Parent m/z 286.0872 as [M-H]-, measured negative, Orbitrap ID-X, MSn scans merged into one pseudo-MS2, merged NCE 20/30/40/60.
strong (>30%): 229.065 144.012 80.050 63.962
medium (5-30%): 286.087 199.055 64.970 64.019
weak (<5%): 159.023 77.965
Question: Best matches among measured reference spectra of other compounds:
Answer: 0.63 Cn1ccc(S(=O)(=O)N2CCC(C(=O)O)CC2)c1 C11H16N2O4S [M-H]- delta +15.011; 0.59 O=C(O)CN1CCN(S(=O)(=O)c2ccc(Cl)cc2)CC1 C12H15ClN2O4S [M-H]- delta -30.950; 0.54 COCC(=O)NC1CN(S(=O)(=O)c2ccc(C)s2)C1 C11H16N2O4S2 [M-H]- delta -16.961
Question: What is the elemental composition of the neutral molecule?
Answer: C11H17N3O4S
Question: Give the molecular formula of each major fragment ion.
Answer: 229.065 C9H13N2O3S-, 144.012 C5H6NO2S-, 63.962 O2S-
Question: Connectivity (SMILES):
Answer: CNC(=O)c1cc(S(=O)(=O)N2CC(CO)C2)cn1C
